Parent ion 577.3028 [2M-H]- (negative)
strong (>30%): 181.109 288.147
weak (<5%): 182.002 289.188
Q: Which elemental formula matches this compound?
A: C14H19N5O2
Q: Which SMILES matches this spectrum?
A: Cc1c[nH]cc1C(=O)N(C)CC1OCCC1c1ncn[nH]1
Q: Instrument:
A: Bruker timsTOF Pro 2
Q: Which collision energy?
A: 40 eV
Q: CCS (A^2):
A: 233.5
